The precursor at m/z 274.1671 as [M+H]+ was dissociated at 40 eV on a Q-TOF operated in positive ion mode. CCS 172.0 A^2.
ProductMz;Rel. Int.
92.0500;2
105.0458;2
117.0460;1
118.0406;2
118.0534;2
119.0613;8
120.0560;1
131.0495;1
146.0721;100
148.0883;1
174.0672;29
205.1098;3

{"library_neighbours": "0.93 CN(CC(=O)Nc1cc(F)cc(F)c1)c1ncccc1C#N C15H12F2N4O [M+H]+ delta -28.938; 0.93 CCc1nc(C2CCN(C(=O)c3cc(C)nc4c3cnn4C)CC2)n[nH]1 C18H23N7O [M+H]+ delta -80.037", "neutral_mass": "273.1590", "candidate_formulas": "C12H24N3O2P (-2.9 ppm), C14H19N5O (+3.2 ppm), C8H21F2N5O3 (-5.2 ppm), C13H23NO5 (+8.1 ppm); 10 CHNOPSFCl formulas within 10 ppm", "formula": "C14H19N5O", "precursor_ion": "C14H20N5O+", "groups": "amide; secondary amine; pyridine; pyrrolidine; pyrazole", "smiles": "Cc1cc(C(=O)N(C)C2CCNC2)c2cnn(C)c2n1"}
